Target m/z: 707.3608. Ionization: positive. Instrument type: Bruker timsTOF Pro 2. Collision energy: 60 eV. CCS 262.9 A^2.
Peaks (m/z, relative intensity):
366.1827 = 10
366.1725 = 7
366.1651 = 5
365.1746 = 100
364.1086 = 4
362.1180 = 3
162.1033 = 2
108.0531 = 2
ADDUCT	[2M+Na]+
FORMULA	C19H23FN4O
GROUPS	amide, benzene ring, piperidine, pyrimidine, aryl fluoride
SMILES	CC(CC(=O)NC1CCN(c2ncccn2)CC1)c1cccc(F)c1
